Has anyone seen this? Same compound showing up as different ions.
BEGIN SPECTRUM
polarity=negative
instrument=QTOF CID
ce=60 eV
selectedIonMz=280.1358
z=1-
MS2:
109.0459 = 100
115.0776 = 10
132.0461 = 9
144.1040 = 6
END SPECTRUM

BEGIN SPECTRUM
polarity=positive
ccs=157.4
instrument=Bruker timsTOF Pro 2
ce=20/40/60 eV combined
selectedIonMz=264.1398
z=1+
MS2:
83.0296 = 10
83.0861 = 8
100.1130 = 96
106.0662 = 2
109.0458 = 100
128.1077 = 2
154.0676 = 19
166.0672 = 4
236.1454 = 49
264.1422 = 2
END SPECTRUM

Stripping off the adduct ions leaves 281.1431 from 280.1358 as [M-H]-; 281.1431 from 264.1398 as [M+H-H2O]+.
FORMULA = C15H20FNO3
FRAGMENTS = from the [M-H]- precursor, 144.1040 C7H14NO2-, 115.0776 C6H11O2-, 109.0459 C7H6F-
SMILES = CCC(CC)(CNC(=O)Cc1ccccc1F)C(=O)O
